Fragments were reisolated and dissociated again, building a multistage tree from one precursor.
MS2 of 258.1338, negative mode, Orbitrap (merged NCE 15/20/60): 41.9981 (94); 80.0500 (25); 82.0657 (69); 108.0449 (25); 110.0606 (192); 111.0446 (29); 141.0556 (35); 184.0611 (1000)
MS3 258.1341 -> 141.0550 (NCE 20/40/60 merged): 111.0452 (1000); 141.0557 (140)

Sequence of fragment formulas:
C12H20NO5- -(C5H11NO2)-> C7H9O3-
Question: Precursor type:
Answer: [M-H]-
Question: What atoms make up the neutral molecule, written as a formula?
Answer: C12H21NO5
Question: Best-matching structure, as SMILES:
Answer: CC(C)(C)OC(=O)NC(C(=O)O)C1CCOCC1
